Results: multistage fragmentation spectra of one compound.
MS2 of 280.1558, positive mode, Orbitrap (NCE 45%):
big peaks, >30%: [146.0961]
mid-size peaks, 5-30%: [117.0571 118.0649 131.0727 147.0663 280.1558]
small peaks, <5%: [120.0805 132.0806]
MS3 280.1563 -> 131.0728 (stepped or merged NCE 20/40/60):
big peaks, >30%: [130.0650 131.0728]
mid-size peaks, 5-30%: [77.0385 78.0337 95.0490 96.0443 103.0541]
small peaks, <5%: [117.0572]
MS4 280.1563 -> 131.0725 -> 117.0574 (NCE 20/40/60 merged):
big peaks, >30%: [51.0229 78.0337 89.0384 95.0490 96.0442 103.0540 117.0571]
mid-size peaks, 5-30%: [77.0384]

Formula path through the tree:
C16H18N5+ -(C7H9N4)-> C9H9N+ -(CH2)-> C8H7N+
Ion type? [M+H]+. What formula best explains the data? C16H17N5. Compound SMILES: c1ccc(C2CCN(c3ncnc4[nH]ccc34)CC2)nc1.
